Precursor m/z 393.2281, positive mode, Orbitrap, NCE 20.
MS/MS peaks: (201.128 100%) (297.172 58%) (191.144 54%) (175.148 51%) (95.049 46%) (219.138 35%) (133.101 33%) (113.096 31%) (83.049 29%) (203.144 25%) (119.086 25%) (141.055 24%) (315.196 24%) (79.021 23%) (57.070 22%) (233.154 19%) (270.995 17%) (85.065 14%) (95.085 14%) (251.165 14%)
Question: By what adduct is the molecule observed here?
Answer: [M+H-H2O]+
Question: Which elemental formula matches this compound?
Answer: C22H34O7
Question: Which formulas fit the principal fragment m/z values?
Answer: 297.172 C16H25O5+, 219.138 C14H19O2+, 201.128 C14H17O+, 191.144 C13H19O+, 95.049 C6H7O+
Question: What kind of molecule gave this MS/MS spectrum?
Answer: Triterpenoids
Question: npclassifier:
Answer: Terpenoids > Diterpenoids
Question: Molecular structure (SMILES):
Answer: C=CC1(C)CC(=O)C2(O)C(C)(O1)C(OC(C)=O)C(O)C1C(C)(C)CCC(O)C12C
Question: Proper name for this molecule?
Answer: forskolin
Question: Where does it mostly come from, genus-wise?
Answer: Plectranthus
